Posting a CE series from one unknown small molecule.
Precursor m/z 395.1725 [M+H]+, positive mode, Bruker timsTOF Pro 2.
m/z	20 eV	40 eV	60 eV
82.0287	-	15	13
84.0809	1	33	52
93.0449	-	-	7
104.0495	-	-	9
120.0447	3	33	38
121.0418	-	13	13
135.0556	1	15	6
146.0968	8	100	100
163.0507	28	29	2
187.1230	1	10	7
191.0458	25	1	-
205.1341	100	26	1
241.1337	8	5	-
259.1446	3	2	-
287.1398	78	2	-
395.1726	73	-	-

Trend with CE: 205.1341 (C12H17N2O+) dominant early, 146.0968 (C10H12N+) dominant late.
What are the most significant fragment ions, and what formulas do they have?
205.1341 C12H17N2O+; 191.0458 C9H7N2O3+; 187.1230 C12H15N2+; 163.0507 C8H7N2O2+; 146.0968 C10H12N+; 135.0556 C7H7N2O+; 121.0418 C6H5N2O+; 120.0447 C7H6NO+
What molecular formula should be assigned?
C21H22N4O4
In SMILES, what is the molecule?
CN(C(=O)CCc1nc(-c2ccco2)no1)C1CCCN(c2ccccc2)C1=O
Identified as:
3-[3-(furan-2-yl)-1,2,4-oxadiazol-5-yl]-N-methyl-N-(2-oxo-1-phenylpiperidin-3-yl)propanamide
